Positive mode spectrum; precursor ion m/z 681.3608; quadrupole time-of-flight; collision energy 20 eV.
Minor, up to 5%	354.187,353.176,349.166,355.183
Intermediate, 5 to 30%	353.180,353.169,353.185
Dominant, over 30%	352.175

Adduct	[2M+Na]+
Formula	C17H23N5O2
